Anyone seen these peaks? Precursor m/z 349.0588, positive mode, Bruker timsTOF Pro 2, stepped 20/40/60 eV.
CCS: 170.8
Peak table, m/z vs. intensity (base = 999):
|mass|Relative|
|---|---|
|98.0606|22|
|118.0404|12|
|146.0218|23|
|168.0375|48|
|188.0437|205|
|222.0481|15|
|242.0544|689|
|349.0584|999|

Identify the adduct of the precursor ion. [M+H]+
What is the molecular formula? C12H11F3N4O3S
Translate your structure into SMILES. CN1CCC(c2nc(-c3cccc(C(F)(F)F)n3)no2)S1(=O)=O
